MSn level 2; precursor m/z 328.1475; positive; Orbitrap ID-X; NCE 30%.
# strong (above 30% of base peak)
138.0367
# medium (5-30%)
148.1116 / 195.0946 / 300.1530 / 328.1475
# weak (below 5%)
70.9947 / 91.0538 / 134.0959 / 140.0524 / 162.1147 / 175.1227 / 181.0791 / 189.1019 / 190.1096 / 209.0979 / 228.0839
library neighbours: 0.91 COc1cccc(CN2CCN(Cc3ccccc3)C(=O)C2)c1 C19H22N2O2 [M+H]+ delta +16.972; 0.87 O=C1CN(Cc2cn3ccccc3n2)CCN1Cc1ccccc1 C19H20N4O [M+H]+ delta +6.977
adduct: [M+H]+
candidate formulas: C10H17N9O4 (-0.4 ppm), C18H21N3OS (-0.9 ppm), C13H24F2NO4P (-2.7 ppm), C12H24Cl2FN5 (+2.9 ppm); 18 CHNOPSFCl formulas within 5 ppm
formula: C18H21N3OS
neutral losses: CO (carbon monoxide) to 300.1530
diagnostic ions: 91.0538 = benzyl/tropylium
smiles: O=C1CN(Cc2csc(C3CC3)n2)CCN1Cc1ccccc1
